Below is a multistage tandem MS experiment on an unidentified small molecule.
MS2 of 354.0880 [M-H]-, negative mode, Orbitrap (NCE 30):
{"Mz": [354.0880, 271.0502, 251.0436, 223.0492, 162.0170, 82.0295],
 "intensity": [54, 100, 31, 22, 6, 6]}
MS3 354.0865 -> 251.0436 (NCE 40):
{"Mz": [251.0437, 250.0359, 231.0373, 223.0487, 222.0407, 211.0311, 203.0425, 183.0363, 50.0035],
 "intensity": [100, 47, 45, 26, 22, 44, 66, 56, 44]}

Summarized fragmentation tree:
C16H12F4N3O2- -(C4H6FNO)-> C12H6F3N2O-
Formula: C16H13F4N3O2
Smiles: c1c(NC(=O)C2(N)CC2)ccc(Oc2ccc(C(F)(F)F)cn2)c1F
